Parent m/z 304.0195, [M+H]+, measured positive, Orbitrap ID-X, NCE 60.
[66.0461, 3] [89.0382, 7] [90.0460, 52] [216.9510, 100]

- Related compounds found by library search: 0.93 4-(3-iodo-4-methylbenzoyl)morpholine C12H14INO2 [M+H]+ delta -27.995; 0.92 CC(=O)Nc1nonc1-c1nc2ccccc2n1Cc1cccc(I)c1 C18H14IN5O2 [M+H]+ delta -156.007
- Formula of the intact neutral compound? C11H14INO
- Which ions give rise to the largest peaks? 216.9510 C7H6I+, 90.0460 C7H6+, 89.0382 C7H5+
- Structure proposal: Ic1ccc(CN2CCOCC2)cc1
- Record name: 4-(4-Iodobenzyl)morpholine
